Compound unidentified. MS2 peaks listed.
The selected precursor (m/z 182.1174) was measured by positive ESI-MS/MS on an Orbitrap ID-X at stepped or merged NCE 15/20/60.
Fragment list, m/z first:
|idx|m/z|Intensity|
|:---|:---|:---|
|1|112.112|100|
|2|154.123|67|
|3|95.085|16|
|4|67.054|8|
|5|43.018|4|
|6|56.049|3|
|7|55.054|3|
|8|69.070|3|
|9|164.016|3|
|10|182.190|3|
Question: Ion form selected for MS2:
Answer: [M+H-H2O]+
Question: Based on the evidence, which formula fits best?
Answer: C10H17NO3
Question: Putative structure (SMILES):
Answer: CC(=O)NC1(C(=O)O)CCCCCC1
